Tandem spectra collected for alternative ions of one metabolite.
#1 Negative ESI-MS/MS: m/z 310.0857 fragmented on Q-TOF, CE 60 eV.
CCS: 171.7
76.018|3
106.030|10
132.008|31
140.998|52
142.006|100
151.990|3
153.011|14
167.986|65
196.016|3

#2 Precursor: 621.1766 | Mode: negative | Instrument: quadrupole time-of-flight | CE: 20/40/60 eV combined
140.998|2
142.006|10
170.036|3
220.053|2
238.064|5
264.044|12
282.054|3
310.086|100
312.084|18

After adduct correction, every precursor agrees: 311.0930 from 310.0857 as [M-H]-, 311.0919 from 621.1766 as [2M-H]-.
formula: C15H18ClNO4
fragments: from the [2M-H]- precursor, 310.086 C15H17ClNO4-; 282.054 C13H13ClNO4-; 264.044 C13H11ClNO3-; 238.064 C12H13ClNO2-; 142.006 C6H5ClNO-
smiles: CCOc1cc(Cl)ccc1NC(=O)C1CCC(C(=O)O)C1
name: rac-(1R,3S)-3-[(4-chloro-2-ethoxyphenyl)carbamoyl]cyclopentane-1-carboxylic acid
